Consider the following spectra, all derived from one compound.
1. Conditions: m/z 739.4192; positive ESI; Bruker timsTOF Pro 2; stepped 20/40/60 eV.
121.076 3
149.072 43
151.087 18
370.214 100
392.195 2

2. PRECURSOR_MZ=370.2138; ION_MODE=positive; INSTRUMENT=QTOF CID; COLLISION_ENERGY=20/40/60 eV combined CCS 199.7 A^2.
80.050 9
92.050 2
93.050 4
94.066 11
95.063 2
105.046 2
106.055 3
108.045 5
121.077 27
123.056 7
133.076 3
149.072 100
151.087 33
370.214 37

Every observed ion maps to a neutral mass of 369.2060 from 739.4192 as [2M+H]+, 369.2065 from 370.2138 as [M+H]+.
1. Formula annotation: C21H27N3O3
2. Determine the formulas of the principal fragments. from the [M+H]+ precursor, 151.087 C8H11N2O+, 149.072 C8H9N2O+, 123.056 C6H7N2O+, 121.077 C7H9N2+, 106.055 C6H6N2+
3. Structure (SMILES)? CCOc1cc2c(cc1OCC)CN(C(=O)c1cn(C)nc1C1CC1)CC2
